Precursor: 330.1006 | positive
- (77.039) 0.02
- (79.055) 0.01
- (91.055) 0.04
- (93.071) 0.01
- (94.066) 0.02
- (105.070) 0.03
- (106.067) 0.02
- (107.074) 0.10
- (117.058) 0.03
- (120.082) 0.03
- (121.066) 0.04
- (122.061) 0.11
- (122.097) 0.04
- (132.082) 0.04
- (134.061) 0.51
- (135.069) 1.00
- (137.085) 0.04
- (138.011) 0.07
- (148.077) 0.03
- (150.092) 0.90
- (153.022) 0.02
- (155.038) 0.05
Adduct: [M+H]+
Candidate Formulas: C17H16ClN3O2 (+0.7 ppm), C8H17F5N3O3P (+1.7 ppm), C14H20Cl2F3N (+2.5 ppm), C11H16F4N3O2P (+5.2 ppm); 60 CHNOPSFCl formulas within 10 ppm
Formula: C17H16ClN3O2
Fragments: 150.092 C9H12NO+; 134.061 C8H8NO+; 122.061 C7H8NO+
Rdbe: 11
Smiles: COc1ccc(C)cc1NCc1nc(-c2cccc(Cl)c2)no1
Name: N-{[3-(3-chlorophenyl)-1,2,4-oxadiazol-5-yl]methyl}-2-methoxy-5-methylaniline
Instrument: Bruker timsTOF Pro 2
Collision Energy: 40 eV
Ccs: 245.9
